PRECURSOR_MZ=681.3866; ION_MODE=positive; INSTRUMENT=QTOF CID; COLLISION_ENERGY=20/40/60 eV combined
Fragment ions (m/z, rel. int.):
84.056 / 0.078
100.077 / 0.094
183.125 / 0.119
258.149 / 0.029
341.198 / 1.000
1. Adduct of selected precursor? [2M+H]+
2. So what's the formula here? C19H24N4O2
3. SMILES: COC1CC(c2nncn2C)N(C(=O)Cc2ccc3c(c2)CCC3)C1
